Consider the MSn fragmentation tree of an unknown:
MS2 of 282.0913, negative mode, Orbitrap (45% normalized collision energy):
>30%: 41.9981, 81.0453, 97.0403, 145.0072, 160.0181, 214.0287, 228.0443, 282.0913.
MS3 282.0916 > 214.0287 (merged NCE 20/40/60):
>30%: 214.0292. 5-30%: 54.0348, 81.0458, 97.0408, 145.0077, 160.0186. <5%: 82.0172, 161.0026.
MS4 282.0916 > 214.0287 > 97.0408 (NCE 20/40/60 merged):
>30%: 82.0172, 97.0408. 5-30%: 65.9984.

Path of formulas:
C12H16N3O3S- -(C5H8)-> C7H8N3O3S-
Q: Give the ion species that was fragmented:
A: [M-H]-
Q: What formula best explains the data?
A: C12H17N3O3S
Q: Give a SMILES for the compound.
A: CC1CC=CCC1C(=O)NS(=O)(=O)c1ccnn1C
